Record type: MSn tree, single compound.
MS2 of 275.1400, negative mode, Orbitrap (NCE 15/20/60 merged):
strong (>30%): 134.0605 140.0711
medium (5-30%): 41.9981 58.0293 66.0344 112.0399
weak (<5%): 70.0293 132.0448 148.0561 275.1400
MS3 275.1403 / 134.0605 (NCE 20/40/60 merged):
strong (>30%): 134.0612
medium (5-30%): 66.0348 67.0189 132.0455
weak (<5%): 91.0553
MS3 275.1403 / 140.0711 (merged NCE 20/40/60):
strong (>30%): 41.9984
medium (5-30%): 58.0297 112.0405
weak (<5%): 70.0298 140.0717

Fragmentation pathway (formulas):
C15H19N2O3-, minus C7H11NO2 gives C8H8NO-
C15H19N2O3-, minus C8H9NO gives C7H10NO2-
Precursor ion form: [M-H]-. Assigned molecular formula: C15H20N2O3. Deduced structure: O=C(NCCC1(O)CCC1)Nc1cccc2c1CCO2.
